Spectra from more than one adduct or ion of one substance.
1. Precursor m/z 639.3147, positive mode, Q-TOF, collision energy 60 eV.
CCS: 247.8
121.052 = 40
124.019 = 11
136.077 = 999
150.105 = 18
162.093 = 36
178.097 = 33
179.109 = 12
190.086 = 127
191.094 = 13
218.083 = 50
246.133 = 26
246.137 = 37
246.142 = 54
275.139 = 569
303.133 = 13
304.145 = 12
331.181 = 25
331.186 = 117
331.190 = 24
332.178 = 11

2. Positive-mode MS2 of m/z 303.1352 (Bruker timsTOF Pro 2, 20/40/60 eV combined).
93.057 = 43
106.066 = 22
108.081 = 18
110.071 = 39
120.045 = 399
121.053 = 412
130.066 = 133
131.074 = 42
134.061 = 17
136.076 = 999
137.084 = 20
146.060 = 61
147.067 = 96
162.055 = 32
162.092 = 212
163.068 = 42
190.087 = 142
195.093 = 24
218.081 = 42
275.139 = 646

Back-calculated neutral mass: 319.1537 from 639.3147 as [2M+H]+, 319.1545 from 303.1352 as [M+H-NH3]+.
1. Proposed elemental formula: C16H21N3O4
2. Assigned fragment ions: from the [2M+H]+ precursor, 275.139 C15H19N2O3+, 218.083 C12H12NO3+, 190.086 C11H12NO2+, 162.093 C10H12NO+, 136.077 C8H10NO+
3. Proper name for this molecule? 2-{[1-(2-methoxyphenyl)-5-oxopyrrolidin-3-yl]formamido}-2-methylpropanamide
4. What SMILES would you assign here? COc1ccccc1N1CC(C(=O)NC(C)(C)C(N)=O)CC1=O
